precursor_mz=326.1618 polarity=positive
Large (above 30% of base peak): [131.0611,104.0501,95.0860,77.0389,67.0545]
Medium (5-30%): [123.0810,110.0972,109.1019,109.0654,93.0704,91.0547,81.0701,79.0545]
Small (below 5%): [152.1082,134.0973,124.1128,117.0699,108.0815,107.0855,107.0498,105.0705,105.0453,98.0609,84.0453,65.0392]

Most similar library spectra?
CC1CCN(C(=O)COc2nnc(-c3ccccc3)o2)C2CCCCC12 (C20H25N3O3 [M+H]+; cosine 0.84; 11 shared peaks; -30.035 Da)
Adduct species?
[M+H]+
Suggest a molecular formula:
C17H19N5O2
Fragmentation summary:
104.0501 C7H6N+, 95.0860 C7H11+, 81.0701 C6H9+, 77.0389 C6H5+, 67.0545 C5H7+
Any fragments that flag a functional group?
77.0389 = phenyl
Write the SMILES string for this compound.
O=C1CC2(CCCCC2)C(=O)N1Cc1nnnn1-c1ccccc1
Instrument:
Bruker timsTOF Pro 2
Collision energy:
60 eV
Collision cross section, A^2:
176.0
